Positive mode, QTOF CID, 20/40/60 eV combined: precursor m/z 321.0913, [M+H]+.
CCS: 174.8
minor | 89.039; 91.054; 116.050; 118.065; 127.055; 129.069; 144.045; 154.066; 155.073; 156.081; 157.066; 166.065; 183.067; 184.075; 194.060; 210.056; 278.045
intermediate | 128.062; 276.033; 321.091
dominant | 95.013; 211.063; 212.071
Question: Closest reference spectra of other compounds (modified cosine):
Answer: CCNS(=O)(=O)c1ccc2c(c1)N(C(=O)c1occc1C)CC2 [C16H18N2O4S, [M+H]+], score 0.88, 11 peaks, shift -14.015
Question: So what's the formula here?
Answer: C15H16N2O4S
Question: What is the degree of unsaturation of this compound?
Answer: 9
Question: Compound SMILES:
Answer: S(=O)(=O)(NCC)c1ccc2c(c1)N(C(=O)c1ccco1)CC2
